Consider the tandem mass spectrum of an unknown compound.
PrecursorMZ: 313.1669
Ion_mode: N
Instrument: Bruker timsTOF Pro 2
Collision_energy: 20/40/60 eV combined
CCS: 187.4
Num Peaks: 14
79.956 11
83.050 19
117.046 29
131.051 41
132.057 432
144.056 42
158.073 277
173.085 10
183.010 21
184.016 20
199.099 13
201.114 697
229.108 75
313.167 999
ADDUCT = [M-H]-
NEUTRAL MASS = 314.1743
FORMULA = C17H22N4O2
GROUPS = amide, alcohol, benzene ring, piperazine, imidazole
SMILES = O=C(N1CCN(c2nc3ccccc3[nH]2)CC1)C1(O)CCCC1
NAME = 1-[4-(1H-1,3-benzodiazol-2-yl)piperazine-1-carbonyl]cyclopentan-1-ol
